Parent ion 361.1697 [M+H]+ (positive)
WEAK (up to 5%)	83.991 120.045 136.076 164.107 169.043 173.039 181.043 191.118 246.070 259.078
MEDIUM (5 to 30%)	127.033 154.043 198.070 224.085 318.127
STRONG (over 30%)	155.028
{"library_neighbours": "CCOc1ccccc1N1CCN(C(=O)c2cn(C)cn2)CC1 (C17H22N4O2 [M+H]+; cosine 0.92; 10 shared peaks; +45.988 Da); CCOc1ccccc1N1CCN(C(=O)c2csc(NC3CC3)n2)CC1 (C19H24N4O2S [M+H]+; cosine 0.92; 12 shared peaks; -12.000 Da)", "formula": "C18H24N4O2S", "precursor_ion": "C18H25N4O2S+", "fragments": "318.127 C16H20N3O2S+, 224.085 C10H14N3OS+, 198.070 C8H12N3OS+, 155.028 C6H7N2OS+, 154.043 C6H8N3S+, 127.033 C5H7N2S+", "smiles": "N1(C(=O)c2csc(NCC)n2)CCN(c2ccccc2OCC)CC1", "instrument": "Bruker timsTOF Pro 2", "collision_energy": "40 eV", "ccs": "191.4"}
